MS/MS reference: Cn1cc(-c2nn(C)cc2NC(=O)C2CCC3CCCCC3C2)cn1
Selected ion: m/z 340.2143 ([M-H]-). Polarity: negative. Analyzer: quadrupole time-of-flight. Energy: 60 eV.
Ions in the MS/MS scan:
over 30% at m/z 159.0306 147.0308 146.0465 135.0671 120.0434 119.0357.
5 to 30% at m/z 311.1886 [C18H23N4O-] 310.1671 [C17H20N5O-] 176.0943 [C8H10N5-] 160.0612 [C7H6N5-] 146.0218 106.0410 [C5H4N3-].
CCS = 192.8
